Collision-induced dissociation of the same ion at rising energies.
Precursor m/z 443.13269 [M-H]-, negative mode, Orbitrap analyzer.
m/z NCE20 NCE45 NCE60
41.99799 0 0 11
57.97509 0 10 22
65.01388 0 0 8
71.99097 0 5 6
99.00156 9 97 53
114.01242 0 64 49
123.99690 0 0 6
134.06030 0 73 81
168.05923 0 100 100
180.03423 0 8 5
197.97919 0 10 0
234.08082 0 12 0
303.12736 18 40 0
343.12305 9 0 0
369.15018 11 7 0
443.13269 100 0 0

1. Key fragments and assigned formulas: 303.12736 C15H19N4OS-; 99.00156 C3H3N2S-; 57.97509 CNS-; 41.99799 CNO-
2. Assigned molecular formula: C20H24N6O2S2
3. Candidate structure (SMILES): Cc1cccc(C(=O)NC(c2nnc(SCC(=O)Nc3nccs3)n2C)C(C)C)c1
